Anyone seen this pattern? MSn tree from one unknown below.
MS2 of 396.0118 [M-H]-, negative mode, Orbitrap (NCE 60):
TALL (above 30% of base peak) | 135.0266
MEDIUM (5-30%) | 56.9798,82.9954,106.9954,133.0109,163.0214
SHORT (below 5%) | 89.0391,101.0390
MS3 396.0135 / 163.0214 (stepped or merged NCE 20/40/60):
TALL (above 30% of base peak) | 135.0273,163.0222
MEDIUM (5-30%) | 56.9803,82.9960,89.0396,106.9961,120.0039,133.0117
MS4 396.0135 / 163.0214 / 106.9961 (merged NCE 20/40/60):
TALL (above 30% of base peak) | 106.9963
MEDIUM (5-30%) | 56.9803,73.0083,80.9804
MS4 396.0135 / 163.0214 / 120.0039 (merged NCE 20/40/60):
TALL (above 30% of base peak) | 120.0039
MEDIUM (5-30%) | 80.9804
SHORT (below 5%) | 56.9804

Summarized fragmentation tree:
C17H15ClNO4S2-, minus C8H8ClNO3S gives C9H7OS-, minus C3H4O gives C6H3S-
C17H15ClNO4S2-, minus C8H8ClNO3S gives C9H7OS-, minus C2H3O gives C7H4S-
Formula: C17H16ClNO4S2
Smiles: COc1ccc(S(=O)(=O)NCC(c2ccco2)c2cccs2)cc1Cl
